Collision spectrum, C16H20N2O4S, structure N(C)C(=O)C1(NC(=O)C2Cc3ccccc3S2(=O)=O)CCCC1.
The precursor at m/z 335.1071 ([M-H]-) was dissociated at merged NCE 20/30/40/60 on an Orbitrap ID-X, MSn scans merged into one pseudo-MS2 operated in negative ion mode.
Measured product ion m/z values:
41.998 33 CNO-
138.044 12 C6H6N2O2-
167.017 8 C8H7O2S-
167.082 100 C8H11N2O2-
212.108 23 C14H14NO-
253.134 17 C16H17N2O-
271.145 69 C16H19N2O2-
335.107 16 C16H19N2O4S-
